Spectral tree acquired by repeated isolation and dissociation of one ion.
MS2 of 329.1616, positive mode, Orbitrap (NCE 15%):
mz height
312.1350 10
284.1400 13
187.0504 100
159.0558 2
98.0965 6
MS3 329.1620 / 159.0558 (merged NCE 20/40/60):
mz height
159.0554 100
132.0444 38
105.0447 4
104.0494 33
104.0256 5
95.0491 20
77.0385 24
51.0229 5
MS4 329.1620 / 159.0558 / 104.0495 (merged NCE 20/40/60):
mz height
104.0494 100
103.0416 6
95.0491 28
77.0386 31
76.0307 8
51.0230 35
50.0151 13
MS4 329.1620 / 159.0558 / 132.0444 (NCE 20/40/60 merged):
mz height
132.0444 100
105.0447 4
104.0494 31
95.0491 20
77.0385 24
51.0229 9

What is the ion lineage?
C17H21N4O3+, minus C8H14N2O2 gives C9H7N2O+, minus C2HNO gives C7H6N+
C17H21N4O3+, minus C8H14N2O2 gives C9H7N2O+, minus CHN gives C8H6NO+
ADDUCT	[M+H]+
FORMULA	C17H20N4O3
NAME	1-[2-(1-oxo-1,2-dihydrophthalazin-2-yl)acetamido]cyclohexane-1-carboxamide
SMILES	NC(=O)C1(NC(=O)Cn2ncc3ccccc3c2=O)CCCCC1
